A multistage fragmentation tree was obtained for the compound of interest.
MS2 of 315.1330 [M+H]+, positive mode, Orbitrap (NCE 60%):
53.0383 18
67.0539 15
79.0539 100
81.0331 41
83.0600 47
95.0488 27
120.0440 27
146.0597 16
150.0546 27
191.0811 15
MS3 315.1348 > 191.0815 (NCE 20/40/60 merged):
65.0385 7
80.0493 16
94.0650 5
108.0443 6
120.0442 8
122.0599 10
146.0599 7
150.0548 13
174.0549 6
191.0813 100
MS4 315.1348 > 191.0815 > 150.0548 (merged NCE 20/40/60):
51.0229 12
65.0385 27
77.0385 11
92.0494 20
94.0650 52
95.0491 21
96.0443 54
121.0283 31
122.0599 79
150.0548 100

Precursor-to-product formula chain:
C17H19N2O4+ -(C7H8O2)-> C10H11N2O2+ -(C2H3N)-> C8H8NO2+
Candidate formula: C17H18N2O4
Structure, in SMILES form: c1ccc2c(c1)OCC(Cc1noc(C3CC4CCC3O4)n1)O2
